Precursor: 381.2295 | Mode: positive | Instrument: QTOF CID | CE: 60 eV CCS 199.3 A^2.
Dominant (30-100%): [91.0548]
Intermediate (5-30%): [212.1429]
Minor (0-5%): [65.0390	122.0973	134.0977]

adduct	[M+H]+
neutral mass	380.2212
candidate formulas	C16H34Cl2N6 (+0.1 ppm), C15H28N10S (+0.8 ppm), C22H28N4O2 (+2.6 ppm), C19H29F5N2 (-7.5 ppm); 43 CHNOPSFCl formulas within 10 ppm
formula	C22H28N4O2
fragments	212.1429 C15H18N+; 122.0973 C8H12N+; 91.0548 C7H7+
diagnostic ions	91.0548 = benzyl/tropylium
smiles	Cn1c(=O)cc(N2CC34CCCCC3(CN(Cc3ccccc3)C4)C2)[nH]c1=O
name	6-{11-benzyl-8,11-diazatricyclo[4.3.3.0,1,6]dodecan-8-yl}-3-methyl-1,2,3,4-tetrahydropyrimidine-2,4-dione
